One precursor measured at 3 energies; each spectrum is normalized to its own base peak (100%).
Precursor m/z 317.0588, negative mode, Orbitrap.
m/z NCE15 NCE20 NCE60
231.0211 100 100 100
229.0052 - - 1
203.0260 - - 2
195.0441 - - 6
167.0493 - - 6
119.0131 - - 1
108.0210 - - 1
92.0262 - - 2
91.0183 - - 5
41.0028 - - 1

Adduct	[M-H]-
Fragments	231.0211 C13H8ClO2-
Formula	C17H15ClO4
Class	Benzenoids > Benzene and substituted derivatives > Benzophenones
Name	Fenofibric acid
Smiles	CC(C)(Oc1ccc(C(=O)c2ccc(Cl)cc2)cc1)C(=O)O
